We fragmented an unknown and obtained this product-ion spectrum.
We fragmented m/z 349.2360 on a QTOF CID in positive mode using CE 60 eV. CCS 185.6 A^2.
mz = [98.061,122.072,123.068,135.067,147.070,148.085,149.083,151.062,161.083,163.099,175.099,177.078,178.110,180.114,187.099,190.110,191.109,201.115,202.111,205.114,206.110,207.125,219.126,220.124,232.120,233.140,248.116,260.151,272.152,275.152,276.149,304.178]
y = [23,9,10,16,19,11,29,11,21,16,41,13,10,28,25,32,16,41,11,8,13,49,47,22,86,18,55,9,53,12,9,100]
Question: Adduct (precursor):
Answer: [M+H]+
Question: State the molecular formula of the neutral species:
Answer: C17H28N6O2
Question: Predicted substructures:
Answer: lactam; methoxy; tertiary amine; aniline nitrogen; pyrrolidine; pyrimidine
Question: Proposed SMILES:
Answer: COC1CC(CN(C)C)N(c2cc(N3CCNC(=O)CC3)ncn2)C1
